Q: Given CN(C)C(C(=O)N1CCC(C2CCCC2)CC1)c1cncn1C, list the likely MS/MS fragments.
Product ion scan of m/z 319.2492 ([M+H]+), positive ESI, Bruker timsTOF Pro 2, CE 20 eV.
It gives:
strong (>30%): 274.1920 [C16H24N3O+]
medium (5-30%): 319.2494 [C18H31N4O+] 246.1970 [C15H24N3+] 237.1966 [C14H25N2O+] 152.1439 [C10H18N+] 123.0558 [C6H7N2O+]
weak (<5%): 95.0608 [C5H7N2+]
